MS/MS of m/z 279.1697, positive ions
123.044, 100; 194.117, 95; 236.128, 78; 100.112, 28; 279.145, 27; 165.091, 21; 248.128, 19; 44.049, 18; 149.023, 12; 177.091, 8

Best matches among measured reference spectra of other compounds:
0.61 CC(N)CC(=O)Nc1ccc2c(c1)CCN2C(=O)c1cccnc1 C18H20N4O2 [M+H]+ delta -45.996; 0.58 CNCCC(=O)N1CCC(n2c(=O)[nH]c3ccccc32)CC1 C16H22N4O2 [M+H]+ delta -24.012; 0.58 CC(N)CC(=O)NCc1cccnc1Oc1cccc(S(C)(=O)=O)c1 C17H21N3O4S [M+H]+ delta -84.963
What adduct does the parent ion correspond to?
[M+H]+
Elemental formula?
C15H22N2O3
Elucidated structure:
CNCCC(=O)N1CCc2cc(OC)c(OC)cc2C1
Instrument:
Orbitrap ID-X
Collision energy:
NCE 30
